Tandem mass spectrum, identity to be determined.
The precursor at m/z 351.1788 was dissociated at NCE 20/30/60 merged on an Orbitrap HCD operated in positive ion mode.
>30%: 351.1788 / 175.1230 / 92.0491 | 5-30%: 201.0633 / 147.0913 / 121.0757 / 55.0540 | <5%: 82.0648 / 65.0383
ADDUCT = [M+H]+
FORMULA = C18H21F3N4
SMILES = CN(c1ncccc1C(F)(F)F)C1CCCN(Cc2ccncc2)C1
